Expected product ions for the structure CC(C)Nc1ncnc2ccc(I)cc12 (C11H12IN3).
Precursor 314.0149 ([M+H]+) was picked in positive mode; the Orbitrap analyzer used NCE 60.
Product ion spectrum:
ABUNDANT [over 30%]: m/z 145.0633 [C8H7N3+]
LESS ABUNDANT [5 to 30%]: m/z 271.9679 [C8H7IN3+]	118.0524
